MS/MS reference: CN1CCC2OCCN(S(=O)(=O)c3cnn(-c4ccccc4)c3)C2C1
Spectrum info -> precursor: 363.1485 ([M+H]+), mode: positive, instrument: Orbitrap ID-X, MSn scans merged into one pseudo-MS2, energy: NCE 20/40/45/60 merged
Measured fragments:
58.0650 305
83.0727 104
89.0385 99
95.0490 133
96.0807 429
104.0493 216
115.0541 230
137.1072 163
155.1177 82
156.1256 93
207.0223 227
363.1481 999
